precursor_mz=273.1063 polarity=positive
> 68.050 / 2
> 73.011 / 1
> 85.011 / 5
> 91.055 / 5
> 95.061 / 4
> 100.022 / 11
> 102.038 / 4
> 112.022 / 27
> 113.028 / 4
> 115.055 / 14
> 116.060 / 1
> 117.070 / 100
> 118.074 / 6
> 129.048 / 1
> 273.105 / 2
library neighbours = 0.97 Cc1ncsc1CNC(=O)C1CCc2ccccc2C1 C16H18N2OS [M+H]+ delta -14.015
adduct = [M+H]+
candidate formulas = C15H16N2OS (+2.5 ppm), C14H21ClOS (-4.2 ppm), C10H22FO3PS (-7.7 ppm), C16H17O2P (+8.8 ppm); 30 CHNOPSFCl formulas within 10 ppm
formula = C15H16N2OS
precursor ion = C15H17N2OS+
groups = amide; benzene ring; thiazole
smiles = Cc1ncsc1CNC(=O)C1CCc2ccccc21
name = N-[(4-methyl-1,3-thiazol-5-yl)methyl]-2,3-dihydro-1H-indene-1-carboxamide
instrument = Bruker timsTOF Pro 2
collision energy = 40 eV
